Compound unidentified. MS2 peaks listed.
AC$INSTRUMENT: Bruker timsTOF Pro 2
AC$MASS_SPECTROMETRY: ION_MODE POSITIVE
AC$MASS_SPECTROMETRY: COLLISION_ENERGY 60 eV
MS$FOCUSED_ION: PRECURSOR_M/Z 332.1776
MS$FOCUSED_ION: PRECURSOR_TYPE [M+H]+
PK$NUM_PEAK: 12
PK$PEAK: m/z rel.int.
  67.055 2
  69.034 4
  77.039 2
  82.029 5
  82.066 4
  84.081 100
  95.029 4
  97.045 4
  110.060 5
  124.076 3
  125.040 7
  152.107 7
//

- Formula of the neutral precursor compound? C18H22FN3O2
- 2D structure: O=C(CCCOc1ccccc1F)N1CCCC(n2cccn2)C1
